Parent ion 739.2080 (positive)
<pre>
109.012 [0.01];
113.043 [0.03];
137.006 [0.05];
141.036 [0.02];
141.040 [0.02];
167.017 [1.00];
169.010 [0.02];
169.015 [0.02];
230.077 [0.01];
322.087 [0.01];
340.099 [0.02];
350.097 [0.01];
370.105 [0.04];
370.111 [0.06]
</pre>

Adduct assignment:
[2M+H]+
Formula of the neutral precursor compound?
C18H18F3NO2S
Main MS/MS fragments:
137.006 C7H5OS+
Substructures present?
amide; benzene ring; thiophene; trifluoromethyl
Canonical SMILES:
O=C(NC(CCc1ccccc1)C(F)(F)F)c1cc2c(s1)CCOC2
Instrument:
Bruker timsTOF Pro 2
Which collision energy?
60 eV
CCS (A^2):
254.8
